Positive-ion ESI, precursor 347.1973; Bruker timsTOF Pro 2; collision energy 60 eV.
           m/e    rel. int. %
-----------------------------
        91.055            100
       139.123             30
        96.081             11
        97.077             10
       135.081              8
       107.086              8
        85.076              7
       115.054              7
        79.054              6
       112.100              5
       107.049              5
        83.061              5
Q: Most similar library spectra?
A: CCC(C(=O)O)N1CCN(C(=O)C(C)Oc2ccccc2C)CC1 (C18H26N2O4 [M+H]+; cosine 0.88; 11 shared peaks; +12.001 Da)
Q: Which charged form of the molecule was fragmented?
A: [M+H]+
Q: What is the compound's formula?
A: C19H26N2O4
Q: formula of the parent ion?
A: C19H27N2O4+
Q: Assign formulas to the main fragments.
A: 139.123 C8H15N2+; 135.081 C9H11O+; 97.077 C5H9N2+; 96.081 C6H10N+; 91.055 C7H7+
Q: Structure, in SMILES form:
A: Cc1ccccc1OC(C)C(=O)N1CCN(C(C(=O)O)C2CC2)CC1
